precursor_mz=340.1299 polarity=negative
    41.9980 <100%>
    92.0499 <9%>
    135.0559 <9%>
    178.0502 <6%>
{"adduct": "[M-H]-", "candidate_formulas": "C10H20F5N3O4 (-0.6 ppm), C18H19N3O4 (-1.1 ppm), C9H21FN7O4P (-1.4 ppm), C13H22F3N3O2S (-3.8 ppm), C15H20FN3O5 (-4.5 ppm); 27 CHNOPSFCl formulas within 5 ppm", "formula": "C18H19N3O4", "name": "N-{2-[(2,3-dihydro-1,4-benzodioxin-6-ylcarbonyl)amino]ethyl}-6-methylpyridine-3-carboxamide", "smiles": "C(=O)(NCCNC(=O)c1ccc2c(c1)OCCO2)c1ccc(C)nc1", "instrument": "Orbitrap ID-X", "collision_energy": "NCE 60"}
